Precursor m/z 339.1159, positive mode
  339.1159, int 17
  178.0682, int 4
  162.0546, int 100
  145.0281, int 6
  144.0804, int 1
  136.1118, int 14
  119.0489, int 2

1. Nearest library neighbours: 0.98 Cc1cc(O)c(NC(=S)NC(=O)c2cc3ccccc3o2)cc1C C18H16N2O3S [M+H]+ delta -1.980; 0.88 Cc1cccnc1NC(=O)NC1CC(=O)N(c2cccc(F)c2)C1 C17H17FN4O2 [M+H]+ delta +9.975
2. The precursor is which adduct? [M+H]+
3. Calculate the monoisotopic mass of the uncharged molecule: 338.1089
4. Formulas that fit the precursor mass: C19H18N2O2S (-0.8 ppm), C19H15F5 (-2.3 ppm), C14H21F2O5P (-2.5 ppm), C14H18F4N2OS (+3.0 ppm), C14H21F3N2S2 (-3.6 ppm); 40 CHNOPSFCl formulas within 5 ppm
5. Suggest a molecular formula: C19H18N2O2S
6. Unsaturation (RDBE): 12
7. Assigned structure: CCc1cccc(C)c1NC(=S)NC(=O)c1cc2ccccc2o1
8. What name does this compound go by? N-(1-benzofuran-2-ylcarbonyl)-N'-(2-ethyl-6-methylphenyl)thiourea
9. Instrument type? Orbitrap ID-X
10. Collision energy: NCE 20
